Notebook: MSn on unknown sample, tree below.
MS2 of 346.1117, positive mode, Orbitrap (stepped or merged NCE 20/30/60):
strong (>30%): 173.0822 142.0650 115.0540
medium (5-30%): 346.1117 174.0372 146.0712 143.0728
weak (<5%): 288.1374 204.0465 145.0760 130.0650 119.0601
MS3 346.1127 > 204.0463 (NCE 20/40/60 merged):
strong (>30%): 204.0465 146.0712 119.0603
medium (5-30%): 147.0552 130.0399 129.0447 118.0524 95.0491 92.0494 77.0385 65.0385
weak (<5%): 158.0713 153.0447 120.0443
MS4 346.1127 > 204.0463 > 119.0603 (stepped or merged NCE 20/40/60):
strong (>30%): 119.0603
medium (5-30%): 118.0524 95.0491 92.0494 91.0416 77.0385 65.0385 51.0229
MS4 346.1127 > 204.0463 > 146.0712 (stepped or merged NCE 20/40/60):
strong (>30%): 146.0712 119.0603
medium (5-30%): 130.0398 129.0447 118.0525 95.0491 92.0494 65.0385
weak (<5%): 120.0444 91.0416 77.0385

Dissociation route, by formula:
C19H16N5S+ -(C10H8N)-> C9H8N4S+
Which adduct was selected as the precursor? [M+H]+. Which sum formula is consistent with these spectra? C19H15N5S. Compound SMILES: c12ccccc1ncc(CSc1nnc3n(C)c4ccccc4n13)c2.
